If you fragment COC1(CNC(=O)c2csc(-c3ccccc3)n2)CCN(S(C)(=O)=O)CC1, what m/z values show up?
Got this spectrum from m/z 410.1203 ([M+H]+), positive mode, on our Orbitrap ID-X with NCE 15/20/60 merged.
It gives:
378.093 1.00 / 206.027 0.62 / 174.058 0.33 / 96.081 0.28 / 94.065 0.24 / 271.090 0.09 / 160.021 0.09 / 205.043 0.06 / 360.083 0.04 / 95.073 0.03 / 67.054 0.03 / 410.118 0.03
